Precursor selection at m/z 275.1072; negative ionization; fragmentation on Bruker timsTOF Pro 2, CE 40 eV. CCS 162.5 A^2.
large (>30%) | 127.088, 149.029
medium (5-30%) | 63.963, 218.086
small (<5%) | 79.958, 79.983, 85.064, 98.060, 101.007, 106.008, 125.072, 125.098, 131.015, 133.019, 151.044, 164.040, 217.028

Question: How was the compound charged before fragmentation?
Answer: [M-H]-
Question: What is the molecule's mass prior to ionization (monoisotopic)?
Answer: 276.1144
Question: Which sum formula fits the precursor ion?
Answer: C11H19N2O4S-
Question: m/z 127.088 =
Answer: C6H11N2O-
Question: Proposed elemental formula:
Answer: C11H20N2O4S
Question: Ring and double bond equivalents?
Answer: 3
Question: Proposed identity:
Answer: N-(4,4-dimethyl-2-oxopyrrolidin-3-yl)-1-(oxolan-2-yl)methanesulfonamide
Question: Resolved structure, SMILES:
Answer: CC1(C)CNC(=O)C1NS(=O)(=O)CC1CCCO1
